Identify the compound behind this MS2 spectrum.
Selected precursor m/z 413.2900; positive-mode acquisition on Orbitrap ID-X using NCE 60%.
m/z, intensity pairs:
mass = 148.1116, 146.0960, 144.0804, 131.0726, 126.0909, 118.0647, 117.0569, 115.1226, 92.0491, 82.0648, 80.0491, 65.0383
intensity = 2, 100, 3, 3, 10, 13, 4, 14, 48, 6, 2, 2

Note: [M+H]+ assumed; M = 413.2900 - 1.0073 = 412.2827 Da.
Filtering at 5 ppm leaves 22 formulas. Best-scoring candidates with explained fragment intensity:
C17H33FN10O +1.1 ppm, 100%
C24H36N4O2 -2.7 ppm, 100%
C22H35F3N4 +3.3 ppm, 95%
C20H32N10 +3.8 ppm, 95%
C17H36N10S -4.3 ppm, 95%
Candidate C24H36N4O2 preferred (-2.7 ppm, RDBE 9); candidates such as C17H33FN10O achieve the same coverage only with more heteroatom kinds.
Interpretation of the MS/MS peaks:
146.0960 C10H12N+, loss of C14H25N3O2
126.0909 C7H12NO+, loss of C17H25N3O
118.0647 C8H8N+, loss of C16H29N3O2
117.0569 C8H7N+, loss of C16H30N3O2
115.1226 C6H15N2+, loss of C18H22N2O2
92.0491 C6H6N+, loss of C18H31N3O2
82.0648 C5H8N+, loss of C19H29N3O2
Fragments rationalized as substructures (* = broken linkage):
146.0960 *C1(c2cccnc2)CCCC1
115.1226 *N1CCN(CC)CC1
82.0648 *C1CCN(*)CC1
Conclusion: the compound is C1(C(=O)N2CCC(CC(=O)N3CCN(CC)CC3)CC2)(c2cccnc2)CCCC1, formula C24H36N4O2.
